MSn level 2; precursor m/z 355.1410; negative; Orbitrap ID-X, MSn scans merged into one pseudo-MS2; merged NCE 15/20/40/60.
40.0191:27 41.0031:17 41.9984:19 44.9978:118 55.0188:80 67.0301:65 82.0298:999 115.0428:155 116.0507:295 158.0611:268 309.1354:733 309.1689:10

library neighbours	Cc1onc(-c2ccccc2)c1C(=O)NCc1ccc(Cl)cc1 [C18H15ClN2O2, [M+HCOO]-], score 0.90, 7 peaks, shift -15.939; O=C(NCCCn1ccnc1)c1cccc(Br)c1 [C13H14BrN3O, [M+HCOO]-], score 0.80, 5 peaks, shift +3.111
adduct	[M+HCOO]-
formula	C17H18N4O2
fragments	309.1354 C17H17N4O2-; 116.0507 C8H6N-; 82.0298 C4H4NO-
neutral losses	CH2O2 (formic acid from the adduct) to 309.1354
smiles	Cc1onc(-c2ccccc2)c1C(=O)NCCCn1ccnc1
